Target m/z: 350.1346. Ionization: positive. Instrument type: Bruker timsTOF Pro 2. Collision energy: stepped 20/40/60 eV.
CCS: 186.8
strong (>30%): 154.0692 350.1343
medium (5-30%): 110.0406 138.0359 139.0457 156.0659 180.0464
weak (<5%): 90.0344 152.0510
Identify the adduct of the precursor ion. [M+H]+. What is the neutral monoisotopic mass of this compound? 349.1260. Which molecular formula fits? C17H20FN3O2S. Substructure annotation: amide; benzene ring; thiazole; aryl fluoride. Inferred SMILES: CCc1nc(CCNC(=O)c2ccc(F)c(NC(C)=O)c2)sc1C. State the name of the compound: 3-acetamido-N-[2-(4-ethyl-5-methyl-1,3-thiazol-2-yl)ethyl]-4-fluorobenzamide.
